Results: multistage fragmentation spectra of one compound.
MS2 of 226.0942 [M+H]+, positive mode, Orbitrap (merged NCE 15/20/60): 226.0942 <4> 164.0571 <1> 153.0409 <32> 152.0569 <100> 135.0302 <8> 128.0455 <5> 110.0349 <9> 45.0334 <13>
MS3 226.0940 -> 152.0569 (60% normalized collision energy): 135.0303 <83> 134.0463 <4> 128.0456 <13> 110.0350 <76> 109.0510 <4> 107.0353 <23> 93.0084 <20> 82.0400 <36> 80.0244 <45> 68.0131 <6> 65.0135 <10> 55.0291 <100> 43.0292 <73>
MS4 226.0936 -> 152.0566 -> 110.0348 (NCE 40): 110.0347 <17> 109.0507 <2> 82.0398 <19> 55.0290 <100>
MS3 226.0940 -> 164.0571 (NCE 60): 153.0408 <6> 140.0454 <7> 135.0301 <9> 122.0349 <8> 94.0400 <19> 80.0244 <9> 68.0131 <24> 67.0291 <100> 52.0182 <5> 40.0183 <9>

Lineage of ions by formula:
C8H12N5O3+ -(C3H6O2)-> C5H6N5O+ -(CH2N2)-> C4H4N3O+
C8H12N5O3+ -(C2H6O2)-> C6H6N5O+
Which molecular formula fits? C8H11N5O3. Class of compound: Purines and purine derivatives. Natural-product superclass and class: Alkaloids; Pseudoalkaloids. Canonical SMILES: Nc1nc(=O)c2ncn(COCCO)c2[nH]1. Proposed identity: acyclovir. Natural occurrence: Epicoccum nigrum.
